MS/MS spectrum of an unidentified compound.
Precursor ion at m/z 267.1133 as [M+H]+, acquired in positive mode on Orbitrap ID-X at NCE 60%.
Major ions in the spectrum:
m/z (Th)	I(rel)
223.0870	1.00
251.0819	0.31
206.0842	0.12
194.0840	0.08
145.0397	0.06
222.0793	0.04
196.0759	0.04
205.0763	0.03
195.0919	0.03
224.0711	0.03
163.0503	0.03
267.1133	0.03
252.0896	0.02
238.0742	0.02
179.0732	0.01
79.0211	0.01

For [M+H]+ the neutral molecule weighs 267.1133 - 1.0073 = 266.1060.
11 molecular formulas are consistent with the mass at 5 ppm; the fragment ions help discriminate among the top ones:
C7H16FN6O2P +1.4 ppm, 99%
C16H14N2O2 +1.9 ppm, 99%
C8H15F5N2O2 +2.5 ppm, 86%
Parsimony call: C16H14N2O2 (+1.9 ppm, RDBE 11) beats C7H16FN6O2P, which covers the fragments equally but needs more heteroatom kinds.
The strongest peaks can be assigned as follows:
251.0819 C15H11N2O2+, loss of CH4
223.0870 C14H11N2O+, loss of C2H4O
222.0793 C14H10N2O+, loss of C2H5O
206.0842 C14H10N2+, loss of C2H5O2
205.0763 C14H9N2+, loss of C2H6O2
195.0919 C13H11N2+, loss of C3H4O2
194.0840 C13H10N2+, loss of C3H5O2
145.0397 C8H5N2O+, loss of C8H10O
Structural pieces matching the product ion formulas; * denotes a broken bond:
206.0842 *c1cc2ncc(-c3ccccc3)nc2cc1*
205.0763 *c1cc2ncc(-c3ccccc3)nc2cc1*
Class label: Diazanaphthalenes / Benzodiazines
Solution: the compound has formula C16H14N2O2 and SMILES COc1cc2ncc(-c3ccccc3)nc2cc1OC.
